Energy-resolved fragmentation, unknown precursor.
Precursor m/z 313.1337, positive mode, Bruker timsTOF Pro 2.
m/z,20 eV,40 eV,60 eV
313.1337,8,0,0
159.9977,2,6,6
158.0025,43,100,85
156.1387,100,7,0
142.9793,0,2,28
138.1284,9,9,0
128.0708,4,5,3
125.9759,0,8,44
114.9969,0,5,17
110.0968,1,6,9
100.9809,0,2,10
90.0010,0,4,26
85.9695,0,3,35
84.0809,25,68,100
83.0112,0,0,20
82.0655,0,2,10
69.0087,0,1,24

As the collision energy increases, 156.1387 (C9H18NO+) gives way to 84.0809 (C5H10N+) as the dominant ion.
Adduct: [M+H]+
Fragments: 158.0025 C4H4N3O2S+; 156.1387 C9H18NO+; 125.9759 C3N3OS+; 114.9969 C3H3N2OS+; 100.9809 C2HN2OS+; 85.9695 C2NOS+; 84.0809 C5H10N+; 69.0087 C2HN2O+
Formula: C13H20N4O3S
Smiles: C1(OC2CCN(C(=O)Nc3nnc(OC)s3)CC2)CCC1
Name: 4-cyclobutoxy-N-(5-methoxy-1,3,4-thiadiazol-2-yl)piperidine-1-carboxamide
